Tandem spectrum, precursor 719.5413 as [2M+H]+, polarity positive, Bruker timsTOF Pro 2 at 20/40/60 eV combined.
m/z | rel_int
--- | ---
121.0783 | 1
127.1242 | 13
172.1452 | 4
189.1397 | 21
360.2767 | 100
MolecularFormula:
C20H33N5O
Peak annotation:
360.2767 C20H34N5O+; 189.1397 C12H17N2+; 127.1242 C7H15N2+
Substructures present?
amide, tertiary amine, piperazine, pyrazole
Assigned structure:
CC(C(=O)NC1CCCc2cn(C3CCCC3)nc21)N1CCN(C)CC1
What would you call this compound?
N-(2-cyclopentyl-4,5,6,7-tetrahydro-2H-indazol-7-yl)-2-(4-methylpiperazin-1-yl)propanamide
